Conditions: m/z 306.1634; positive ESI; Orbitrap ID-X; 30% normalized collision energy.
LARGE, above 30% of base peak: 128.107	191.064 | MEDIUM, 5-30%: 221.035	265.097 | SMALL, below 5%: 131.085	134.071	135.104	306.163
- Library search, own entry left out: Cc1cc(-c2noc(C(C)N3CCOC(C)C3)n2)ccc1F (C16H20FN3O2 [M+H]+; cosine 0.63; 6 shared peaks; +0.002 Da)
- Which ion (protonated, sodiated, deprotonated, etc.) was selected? [M+H]+
- Formula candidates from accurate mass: C16H23N3OS (-0.2 ppm), C10H22F3N3O4 (-0.4 ppm), C14H25FNO3P (+1.7 ppm), C13H21F2N3O3 (+3.4 ppm); 10 CHNOPSFCl formulas within 5 ppm
- Which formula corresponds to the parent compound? C16H23N3OS
- Predicted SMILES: Cc1nc(C)c2c(C)c(CNCC3CCCCO3)sc2n1
